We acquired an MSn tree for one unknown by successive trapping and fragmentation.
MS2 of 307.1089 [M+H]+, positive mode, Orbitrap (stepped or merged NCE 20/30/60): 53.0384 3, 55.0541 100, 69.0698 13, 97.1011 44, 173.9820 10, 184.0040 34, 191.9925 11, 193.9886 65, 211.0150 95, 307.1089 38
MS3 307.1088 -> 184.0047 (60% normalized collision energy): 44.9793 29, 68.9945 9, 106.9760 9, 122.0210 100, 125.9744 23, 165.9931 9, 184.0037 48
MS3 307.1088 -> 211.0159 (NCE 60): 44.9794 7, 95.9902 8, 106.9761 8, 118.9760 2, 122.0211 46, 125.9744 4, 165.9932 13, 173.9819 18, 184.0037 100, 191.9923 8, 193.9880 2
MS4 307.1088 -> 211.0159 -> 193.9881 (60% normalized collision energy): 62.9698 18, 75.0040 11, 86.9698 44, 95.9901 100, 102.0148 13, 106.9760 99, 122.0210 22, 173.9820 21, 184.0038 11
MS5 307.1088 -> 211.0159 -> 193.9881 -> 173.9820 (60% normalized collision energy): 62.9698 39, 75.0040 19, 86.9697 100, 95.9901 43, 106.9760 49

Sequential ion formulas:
C13H18F3N2OS+ -(C7H12)-> C6H6F3N2OS+ -(H3N)-> C6H3F3NOS+ -(FH)-> C6H2F2NOS+
{"formula": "C13H17F3N2OS", "smiles": "CCC1(CNC(=O)Cc2nc(C(F)(F)F)cs2)CCC1"}
